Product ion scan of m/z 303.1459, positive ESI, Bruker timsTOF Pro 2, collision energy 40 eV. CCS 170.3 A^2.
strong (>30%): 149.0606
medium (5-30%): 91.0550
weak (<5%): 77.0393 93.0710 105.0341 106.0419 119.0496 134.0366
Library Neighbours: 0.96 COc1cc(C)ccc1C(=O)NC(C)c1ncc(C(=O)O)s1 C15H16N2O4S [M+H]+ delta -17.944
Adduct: [M+H]+
Formula: C15H18N4O3
Fragments: 149.0606 C9H9O2+, 106.0419 C5H4N3+, 91.0550 C7H7+
Name: 2-methoxy-4-methyl-N-[(2R,3S)-2-(1H-1,2,4-triazol-5-yl)oxolan-3-yl]benzamide
Smiles: COc1cc(C)ccc1C(=O)NC1CCOC1c1ncn[nH]1
